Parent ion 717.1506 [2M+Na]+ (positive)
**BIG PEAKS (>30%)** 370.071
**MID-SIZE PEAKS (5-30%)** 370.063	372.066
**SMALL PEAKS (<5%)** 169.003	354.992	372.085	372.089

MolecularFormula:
C15H16F3NO3S
MS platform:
Bruker timsTOF Pro 2
Collision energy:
40 eV
CCS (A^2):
244.8
